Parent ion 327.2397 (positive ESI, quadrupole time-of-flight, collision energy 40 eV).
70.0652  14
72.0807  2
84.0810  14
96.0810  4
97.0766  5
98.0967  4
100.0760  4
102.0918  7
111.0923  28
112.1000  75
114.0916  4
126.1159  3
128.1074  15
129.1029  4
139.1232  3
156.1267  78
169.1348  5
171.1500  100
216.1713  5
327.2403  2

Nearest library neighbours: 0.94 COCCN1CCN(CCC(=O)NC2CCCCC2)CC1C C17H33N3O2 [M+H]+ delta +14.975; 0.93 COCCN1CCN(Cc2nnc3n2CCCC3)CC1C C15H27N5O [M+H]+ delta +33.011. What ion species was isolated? [M+H]+. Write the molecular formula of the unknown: C16H30N4O3. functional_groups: amide; lactam; methoxy; tertiary amine; piperazine. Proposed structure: COCCN1CCN(CC(=O)NC2CCCCNC2=O)CC1C.
